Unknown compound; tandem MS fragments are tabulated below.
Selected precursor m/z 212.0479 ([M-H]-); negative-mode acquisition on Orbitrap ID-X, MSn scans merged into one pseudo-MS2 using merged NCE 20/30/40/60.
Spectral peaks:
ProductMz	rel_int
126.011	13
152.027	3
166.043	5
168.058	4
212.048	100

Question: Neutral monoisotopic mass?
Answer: 213.0557
Question: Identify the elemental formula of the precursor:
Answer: C10H11ClNO2-
Question: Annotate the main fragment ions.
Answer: 168.058 C9H11ClN-, 166.043 C9H9ClN-, 126.011 C6H5ClN-
Question: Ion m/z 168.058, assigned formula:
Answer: C9H11ClN-
Question: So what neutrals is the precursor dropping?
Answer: CO2 (carbon dioxide) to 168.058; CH2O2 (formic acid (or H2O + CO)) to 166.043
Question: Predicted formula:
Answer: C10H12ClNO2
Question: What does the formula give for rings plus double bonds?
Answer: 5
Question: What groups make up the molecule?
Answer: carboxylic acid; aniline nitrogen; benzene ring; aryl chloride
Question: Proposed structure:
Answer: CC(C)(Nc1ccc(Cl)cc1)C(=O)O
